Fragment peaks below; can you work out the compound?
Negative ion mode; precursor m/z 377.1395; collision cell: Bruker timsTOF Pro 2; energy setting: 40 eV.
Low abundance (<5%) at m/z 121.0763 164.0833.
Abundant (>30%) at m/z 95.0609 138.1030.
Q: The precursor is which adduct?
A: [M+HCOO]-
Q: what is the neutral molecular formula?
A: C17H21ClN4O
Q: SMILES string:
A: Cc1cc(CC(C)NC(=O)NC2CCc3c(Cl)cccc32)n[nH]1
